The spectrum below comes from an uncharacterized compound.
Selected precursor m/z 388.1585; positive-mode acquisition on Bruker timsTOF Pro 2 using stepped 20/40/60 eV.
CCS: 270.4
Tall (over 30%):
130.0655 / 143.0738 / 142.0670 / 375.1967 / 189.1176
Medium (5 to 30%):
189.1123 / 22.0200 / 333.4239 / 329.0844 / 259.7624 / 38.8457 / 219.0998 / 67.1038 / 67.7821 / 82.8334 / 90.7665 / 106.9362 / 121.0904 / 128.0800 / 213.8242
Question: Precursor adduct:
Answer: [M+H]+
Question: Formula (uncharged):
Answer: C21H25NO4S
Question: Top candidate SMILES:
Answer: COc1c(C)cc(C)cc1S(=O)(=O)N1CC2(CCOCC2)c2ccccc21
